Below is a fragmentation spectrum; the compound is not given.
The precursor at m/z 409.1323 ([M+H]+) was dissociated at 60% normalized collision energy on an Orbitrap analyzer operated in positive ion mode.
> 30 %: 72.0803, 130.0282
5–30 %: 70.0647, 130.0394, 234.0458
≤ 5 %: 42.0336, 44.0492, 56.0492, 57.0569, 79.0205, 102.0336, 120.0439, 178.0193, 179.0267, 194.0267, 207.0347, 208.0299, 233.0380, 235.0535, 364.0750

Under [M+H]+, neutral M equals 409.1323 - 1.0073 = 408.1250 Da.
formula_candidates=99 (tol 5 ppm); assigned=C21H20N4O3S; error=-1.4 ppm; rdbe=14
Fragments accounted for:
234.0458 C11H10N2O2S+, loss of C10H11N2O
233.0380 C11H9N2O2S+, loss of C10H12N2O
178.0193 C8H6N2OS+, loss of C13H15N2O2
72.0803 C4H10N+, loss of C17H11N3O3S
70.0647 C4H8N+, loss of C17H13N3O3S
44.0492 C2H6N+, loss of C19H15N3O3S
Assign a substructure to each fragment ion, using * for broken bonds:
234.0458 *CCN(*)c1nc2cc3c(cc2s1)OCCO3
233.0380 *CCN(*)c1nc2cc3c(cc2s1)OCCO3
72.0803 *CCN(C)C
70.0647 *CCN(C)C
Annotation: CN(C)CCN(C(=O)c1ccc(C#N)cc1)c1nc2cc3c(cc2s1)OCCO3, C21H20N4O3S
